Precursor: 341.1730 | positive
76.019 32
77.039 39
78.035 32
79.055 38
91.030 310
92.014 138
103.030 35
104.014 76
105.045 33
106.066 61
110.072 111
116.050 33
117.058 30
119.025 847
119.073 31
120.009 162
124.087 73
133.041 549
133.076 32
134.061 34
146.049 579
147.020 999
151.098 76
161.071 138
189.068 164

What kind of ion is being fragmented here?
[M+H]+
Which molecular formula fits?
C17H20N6O2
Rings/DBs:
11
What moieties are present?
amide, pyridine
Give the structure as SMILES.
CCCc1noc2ncc(C(=O)N3CCn4c(CC)nnc4C3)cc12
Instrument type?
Bruker timsTOF Pro 2
Collision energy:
60 eV
Collision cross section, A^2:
192.2
